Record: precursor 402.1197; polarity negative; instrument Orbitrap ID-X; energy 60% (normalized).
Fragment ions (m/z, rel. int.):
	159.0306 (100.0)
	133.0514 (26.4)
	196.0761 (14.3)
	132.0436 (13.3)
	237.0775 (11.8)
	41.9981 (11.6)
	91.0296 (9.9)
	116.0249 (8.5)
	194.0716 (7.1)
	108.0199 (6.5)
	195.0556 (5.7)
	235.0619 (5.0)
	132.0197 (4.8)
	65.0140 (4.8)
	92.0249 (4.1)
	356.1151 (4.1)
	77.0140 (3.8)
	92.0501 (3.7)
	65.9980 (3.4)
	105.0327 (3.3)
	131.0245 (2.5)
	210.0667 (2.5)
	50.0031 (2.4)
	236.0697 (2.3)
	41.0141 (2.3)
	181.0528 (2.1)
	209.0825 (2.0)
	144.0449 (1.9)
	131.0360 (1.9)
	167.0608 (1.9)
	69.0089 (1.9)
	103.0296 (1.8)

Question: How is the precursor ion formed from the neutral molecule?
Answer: [M+HCOO]-
Question: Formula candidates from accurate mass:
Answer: C10H21FN5O6P (+0.4 ppm), C14H22F3NO4S (-1.9 ppm), C20H15N5O2 (-3.0 ppm), C14H20ClN5O4 (+3.1 ppm); 37 CHNOPSFCl formulas within 5 ppm
Question: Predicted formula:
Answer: C20H15N5O2
Question: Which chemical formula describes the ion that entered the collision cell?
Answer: C21H16N5O4-
Question: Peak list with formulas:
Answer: 237.0775 C13H9N4O-, 196.0761 C13H10NO-, 159.0306 C7H3N4O-, 133.0514 C6H5N4-, 132.0436 C6H4N4-
Question: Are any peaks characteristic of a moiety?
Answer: 41.9981 = cyanate
Question: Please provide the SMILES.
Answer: c1ccccc1NC(=O)c1cccc(C(=O)Nc2ccc3nncn3c2)c1
